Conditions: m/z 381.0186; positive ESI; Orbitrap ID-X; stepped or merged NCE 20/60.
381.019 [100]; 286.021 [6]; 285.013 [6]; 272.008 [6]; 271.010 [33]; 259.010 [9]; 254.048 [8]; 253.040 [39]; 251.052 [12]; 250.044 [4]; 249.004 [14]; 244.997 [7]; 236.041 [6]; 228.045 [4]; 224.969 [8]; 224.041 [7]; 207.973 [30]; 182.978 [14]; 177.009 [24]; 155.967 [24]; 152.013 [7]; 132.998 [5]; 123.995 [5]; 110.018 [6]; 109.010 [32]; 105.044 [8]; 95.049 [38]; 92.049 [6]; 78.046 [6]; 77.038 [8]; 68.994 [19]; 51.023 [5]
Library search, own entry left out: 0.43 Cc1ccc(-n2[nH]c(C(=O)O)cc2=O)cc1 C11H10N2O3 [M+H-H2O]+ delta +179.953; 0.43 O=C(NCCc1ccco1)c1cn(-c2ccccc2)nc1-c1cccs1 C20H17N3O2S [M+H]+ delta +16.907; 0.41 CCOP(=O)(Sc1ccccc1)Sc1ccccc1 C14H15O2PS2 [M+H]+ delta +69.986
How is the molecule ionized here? [M+H]+
Possible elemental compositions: C9H8F4N2O10 (-0.5 ppm), C16H8ClF3N4S (+0.8 ppm), C11H12Cl2FN6O2P (-1.9 ppm), C14H8N2O11 (-3.9 ppm); 106 CHNOPSFCl formulas within 5 ppm
Top-ranked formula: C16H8ClF3N4S
Annotate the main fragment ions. 249.004 C10H3F2N4S+, 109.010 C6H5S+, 77.038 C6H5+, 68.994 CF3+
To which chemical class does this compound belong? Aryl thioethers
Inferred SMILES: FC(F)(F)c1nnc2c(Sc3ccccc3)nc3ccc(Cl)cc3n12
